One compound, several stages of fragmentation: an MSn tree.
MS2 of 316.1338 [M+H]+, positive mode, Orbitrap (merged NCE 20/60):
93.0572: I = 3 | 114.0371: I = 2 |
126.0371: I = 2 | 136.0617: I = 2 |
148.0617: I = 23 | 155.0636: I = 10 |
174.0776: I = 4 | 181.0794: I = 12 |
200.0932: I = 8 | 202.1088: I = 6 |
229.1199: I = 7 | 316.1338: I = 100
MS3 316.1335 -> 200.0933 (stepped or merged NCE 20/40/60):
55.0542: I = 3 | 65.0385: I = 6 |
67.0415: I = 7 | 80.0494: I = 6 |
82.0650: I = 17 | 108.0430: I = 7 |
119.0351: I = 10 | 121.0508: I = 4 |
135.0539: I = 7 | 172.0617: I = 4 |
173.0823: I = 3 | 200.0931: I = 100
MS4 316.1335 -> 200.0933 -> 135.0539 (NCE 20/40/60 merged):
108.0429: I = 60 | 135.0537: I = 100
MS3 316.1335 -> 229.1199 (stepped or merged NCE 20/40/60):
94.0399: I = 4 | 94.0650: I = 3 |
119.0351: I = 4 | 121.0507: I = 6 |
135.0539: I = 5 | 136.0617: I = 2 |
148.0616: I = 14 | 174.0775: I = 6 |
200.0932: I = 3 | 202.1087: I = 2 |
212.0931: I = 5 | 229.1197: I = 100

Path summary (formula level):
C14H18N7S+ -(C4H8N2S)-> C10H10N5+ -(C5H5)-> C5H5N5+
Q: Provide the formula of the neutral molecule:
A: C14H17N7S
Q: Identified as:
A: 6-[4-(5-ethyl-1,3,4-thiadiazol-2-yl)piperidin-1-yl]-9H-purine
Q: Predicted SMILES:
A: C1CN(c2ncnc3nc[nH]c23)CCC1c1nnc(CC)s1
